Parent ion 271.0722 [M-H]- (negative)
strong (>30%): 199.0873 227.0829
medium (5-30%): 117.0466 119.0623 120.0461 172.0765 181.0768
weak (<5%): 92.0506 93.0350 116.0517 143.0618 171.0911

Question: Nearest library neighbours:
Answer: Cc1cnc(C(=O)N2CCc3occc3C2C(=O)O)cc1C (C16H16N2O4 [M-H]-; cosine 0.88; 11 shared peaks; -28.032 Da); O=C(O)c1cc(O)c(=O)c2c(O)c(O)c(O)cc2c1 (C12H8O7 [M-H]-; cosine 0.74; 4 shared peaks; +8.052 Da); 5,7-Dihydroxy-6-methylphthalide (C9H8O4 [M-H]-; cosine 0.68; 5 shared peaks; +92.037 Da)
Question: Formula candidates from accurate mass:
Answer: C12H14F2N2OS (-0.1 ppm), C14H12N2O4 (-0.8 ppm), C15H13FN2S (+4.1 ppm), C10H19F2O2PS (-6.1 ppm), C11H22Cl2OS (+9.7 ppm); 35 CHNOPSFCl formulas within 10 ppm
Question: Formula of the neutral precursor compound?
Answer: C14H12N2O4
Question: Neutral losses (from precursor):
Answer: CO2 (carbon dioxide) to 227.0829
Question: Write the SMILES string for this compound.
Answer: O=C(O)C1c2ccoc2CCN1C(=O)c1ccccn1
Question: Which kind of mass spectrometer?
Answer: Bruker timsTOF Pro 2
Question: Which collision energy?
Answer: stepped 20/40/60 eV
Question: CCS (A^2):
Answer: 162.6
